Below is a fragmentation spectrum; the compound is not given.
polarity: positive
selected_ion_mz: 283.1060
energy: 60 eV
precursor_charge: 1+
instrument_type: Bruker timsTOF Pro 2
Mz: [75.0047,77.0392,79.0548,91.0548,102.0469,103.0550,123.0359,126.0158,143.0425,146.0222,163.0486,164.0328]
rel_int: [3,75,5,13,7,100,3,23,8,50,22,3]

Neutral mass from [M+H]+: 283.1060 - 1.0073 = 282.0987 Da.
Taking C14H13F3N2O from the 33 candidates at 10 ppm (+2.6 ppm error, RDBE 8).
Main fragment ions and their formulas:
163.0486 C6H6F3N2+, loss of C8H8O
146.0222 C6H3F3N+, loss of C8H11NO
102.0469 C8H6+, loss of C6H8F3N2O
91.0548 C7H7+, loss of C7H7F3N2O; benzyl/tropylium
Substructure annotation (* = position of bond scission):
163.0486 *Nc1ccc(C(F)(F)F)cn1
146.0222 *c1ccc(C(F)(F)F)cn1
102.0469 *CC(*)c1ccccc1
91.0548 *C(*)c1ccccc1
Output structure OCC(Nc1ccc(C(F)(F)F)cn1)c1ccccc1, formula C14H13F3N2O.
